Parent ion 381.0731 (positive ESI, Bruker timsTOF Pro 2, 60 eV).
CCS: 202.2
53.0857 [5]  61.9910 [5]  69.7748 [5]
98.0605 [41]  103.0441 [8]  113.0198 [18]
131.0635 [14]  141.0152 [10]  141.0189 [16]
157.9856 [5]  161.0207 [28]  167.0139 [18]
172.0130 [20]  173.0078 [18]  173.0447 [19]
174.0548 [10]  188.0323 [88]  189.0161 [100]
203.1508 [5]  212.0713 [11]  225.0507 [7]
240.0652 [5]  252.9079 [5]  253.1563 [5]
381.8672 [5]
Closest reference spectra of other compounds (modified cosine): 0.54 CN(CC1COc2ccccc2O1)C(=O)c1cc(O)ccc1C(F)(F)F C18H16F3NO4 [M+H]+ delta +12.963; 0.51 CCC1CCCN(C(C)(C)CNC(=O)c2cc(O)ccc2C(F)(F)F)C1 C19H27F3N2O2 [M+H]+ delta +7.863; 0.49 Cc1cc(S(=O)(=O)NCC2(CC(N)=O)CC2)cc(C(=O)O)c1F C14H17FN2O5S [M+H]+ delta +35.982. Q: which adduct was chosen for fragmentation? [M+H]+. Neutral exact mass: 380.0654. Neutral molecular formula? C14H15F3N2O5S. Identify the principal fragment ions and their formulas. 189.0161 C8H4F3O2+; 172.0130 C8H3F3O+; 161.0207 C7H4F3O+; 141.0152 C7H3F2O+; 103.0441 C4H9NS+; 98.0605 C5H8NO+. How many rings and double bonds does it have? 7. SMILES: CC1(CNS(=O)(=O)c2ccc(C(=O)O)c(C(F)(F)F)c2)CCC(=O)N1.
